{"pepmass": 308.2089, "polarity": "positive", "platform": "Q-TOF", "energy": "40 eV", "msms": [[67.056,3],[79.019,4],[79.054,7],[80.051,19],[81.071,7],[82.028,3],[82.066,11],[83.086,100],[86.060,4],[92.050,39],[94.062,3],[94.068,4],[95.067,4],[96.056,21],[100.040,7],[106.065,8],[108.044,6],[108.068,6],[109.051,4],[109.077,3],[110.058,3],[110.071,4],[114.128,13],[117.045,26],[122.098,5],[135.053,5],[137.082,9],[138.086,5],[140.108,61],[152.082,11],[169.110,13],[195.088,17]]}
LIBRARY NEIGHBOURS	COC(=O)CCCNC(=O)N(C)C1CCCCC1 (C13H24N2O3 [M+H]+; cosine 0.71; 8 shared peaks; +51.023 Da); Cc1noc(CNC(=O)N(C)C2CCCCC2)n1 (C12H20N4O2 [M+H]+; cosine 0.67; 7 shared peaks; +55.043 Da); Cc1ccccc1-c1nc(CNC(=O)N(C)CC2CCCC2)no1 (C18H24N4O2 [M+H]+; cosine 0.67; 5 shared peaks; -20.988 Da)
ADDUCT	[M+H]+
FORMULA	C15H25N5O2
FRAGMENTS	140.108 C8H14NO+, 96.056 C4H6N3+, 92.050 C6H6N+, 83.086 C6H11+, 80.051 C5H6N+
RDBE	6
SMILES	COC1CN(C(=O)N(C)C2CCCCC2)CC1c1c[nH]nn1
